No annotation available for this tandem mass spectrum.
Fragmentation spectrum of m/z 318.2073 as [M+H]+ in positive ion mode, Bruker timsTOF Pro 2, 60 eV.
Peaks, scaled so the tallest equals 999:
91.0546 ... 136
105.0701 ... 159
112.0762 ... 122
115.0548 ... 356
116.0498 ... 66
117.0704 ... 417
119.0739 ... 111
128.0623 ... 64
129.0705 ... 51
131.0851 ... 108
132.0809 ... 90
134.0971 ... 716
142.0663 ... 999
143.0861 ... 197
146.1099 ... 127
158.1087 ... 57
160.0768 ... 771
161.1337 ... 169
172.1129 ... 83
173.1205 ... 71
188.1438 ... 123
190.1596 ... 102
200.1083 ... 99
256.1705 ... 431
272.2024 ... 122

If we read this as [M+H]+, the neutral should be 318.2073 - 1.0073 = 317.2000 Da.
Filtering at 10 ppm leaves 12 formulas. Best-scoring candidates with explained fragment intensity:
C19H27NO3 +2.9 ppm, 100%
C17H24FN5 -4.9 ppm, 83%
C12H24FN7O2 +7.8 ppm, 45%
m/z 160.0768 cannot arise from C17H24FN5, but from C19H27NO3 it is readily C10H10NO+.
Most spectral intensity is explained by C19H27NO3; it sits at +2.9 ppm with RDBE 7.
Breaking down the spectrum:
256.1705 C17H22NO+, loss of C2H6O2
160.0768 C10H10NO+, loss of C9H18O2
143.0861 C11H11+, loss of C8H17NO3
142.0663 C10H8N+, loss of C9H20O3
134.0971 C9H12N+, loss of C10H16O3
117.0704 C9H9+, loss of C10H19NO3
115.0548 C9H7+, loss of C10H21NO3
Proposed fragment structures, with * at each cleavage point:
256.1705 *C(C)CC(=O)N1CCc2ccc(C(C)(C)C)cc2C1
160.0768 *C(=O)N1CCc2ccc(*)cc2C1
134.0971 *c1ccc2c(c1)CN(*)CC2
Pretty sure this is CC(CC(=O)O)CC(=O)N1CCc2ccc(C(C)(C)C)cc2C1 - formula checks out as C19H27NO3.
